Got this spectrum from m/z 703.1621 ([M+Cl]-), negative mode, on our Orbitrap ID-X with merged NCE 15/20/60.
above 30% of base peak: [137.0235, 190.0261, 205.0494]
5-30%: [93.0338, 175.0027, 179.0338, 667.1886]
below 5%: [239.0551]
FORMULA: C30H36O17
NP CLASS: Shikimates and Phenylpropanoids; Phenylpropanoids (C6-C3); Cinnamic acids and derivatives
SMILES: COc1cc(C=CC(=O)OC2C(O)C(CO)OC2(CO)OC2OC(COC(=O)c3ccc(O)cc3)C(O)C(O)C2O)cc(OC)c1O
NAME: Tenuifoliside B
REPORTED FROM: Polygala tenuifolia, Polygala sibirica, Polygala japonica
